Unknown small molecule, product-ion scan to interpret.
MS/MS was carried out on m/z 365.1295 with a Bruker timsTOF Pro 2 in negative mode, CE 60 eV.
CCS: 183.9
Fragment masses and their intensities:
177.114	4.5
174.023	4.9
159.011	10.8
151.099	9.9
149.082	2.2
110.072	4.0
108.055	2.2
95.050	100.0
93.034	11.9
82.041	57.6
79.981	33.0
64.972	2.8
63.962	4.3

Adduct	[M-H]-
Formula	C16H22N4O4S
Smiles	CCn1nccc1N1CCCC(NS(=O)(=O)c2cc(C)oc2C)C1=O
